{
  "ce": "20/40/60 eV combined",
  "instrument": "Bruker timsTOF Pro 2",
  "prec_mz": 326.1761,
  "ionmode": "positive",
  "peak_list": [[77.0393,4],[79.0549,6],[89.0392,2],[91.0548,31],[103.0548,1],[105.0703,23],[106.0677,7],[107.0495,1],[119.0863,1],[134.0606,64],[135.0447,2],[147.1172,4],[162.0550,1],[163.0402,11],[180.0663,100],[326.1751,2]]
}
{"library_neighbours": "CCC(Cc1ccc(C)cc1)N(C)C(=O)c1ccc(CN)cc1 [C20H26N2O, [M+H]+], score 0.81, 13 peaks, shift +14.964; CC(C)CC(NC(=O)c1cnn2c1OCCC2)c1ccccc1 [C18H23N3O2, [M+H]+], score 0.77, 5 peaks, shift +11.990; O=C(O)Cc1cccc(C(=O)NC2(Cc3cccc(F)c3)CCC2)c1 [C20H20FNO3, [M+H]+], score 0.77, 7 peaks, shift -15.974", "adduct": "[M+H]+", "neutral_mass": "325.1678", "formula": "C20H23NO3", "fragments": "180.0663 C9H10NO3+, 163.0402 C9H7O3+, 147.1172 C11H15+, 134.0606 C8H8NO+, 105.0703 C8H9+, 91.0548 C7H7+, 79.0549 C6H7+, 77.0393 C6H5+", "smiles": "Cc1ccccc1CC(C)(C)NC(=O)c1cccc(CC(=O)O)c1"}
